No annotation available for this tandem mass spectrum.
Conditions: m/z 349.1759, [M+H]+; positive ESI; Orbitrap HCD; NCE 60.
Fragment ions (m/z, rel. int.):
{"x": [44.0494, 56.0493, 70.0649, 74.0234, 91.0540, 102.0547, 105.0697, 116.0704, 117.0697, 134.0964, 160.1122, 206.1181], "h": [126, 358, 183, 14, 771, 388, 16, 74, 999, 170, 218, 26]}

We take [M+H]+, so the intact neutral weighs 349.1759 - 1.0073 = 348.1686 Da.
Note: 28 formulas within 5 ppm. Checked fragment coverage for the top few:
C18H24N2O5 +0.3 ppm, 100%
C11H24N8O3S -1.7 ppm, 100%
C12H25N6O4P +3.3 ppm, 100%
Tied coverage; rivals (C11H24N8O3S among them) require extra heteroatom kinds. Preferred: C18H24N2O5, +0.3 ppm, RDBE 8.
Fragment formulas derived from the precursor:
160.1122 C11H14N+, loss of C7H11NO5
134.0964 C9H12N+, loss of C9H13NO5
117.0697 C9H9+, loss of C9H16N2O5
116.0704 C5H10NO2+, loss of C13H15NO3
102.0547 C4H8NO2+, loss of C14H17NO3
91.0540 C7H7+, loss of C11H18N2O5; benzyl/tropylium
70.0649 C4H8N+, loss of C14H17NO5; pyrrolinium (proline/pyrrolidine immonium)
56.0493 C3H6N+, loss of C15H19NO5
44.0494 C2H6N+, loss of C16H19NO5
The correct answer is Enalaprilat, C18H24N2O5, SMILES CC(NC(CCc1ccccc1)C(=O)O)C(=O)N1CCCC1C(=O)O.
Assign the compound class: Organic acids and derivatives > Carboxylic acids and derivatives > Amino acids, peptides, and analogues
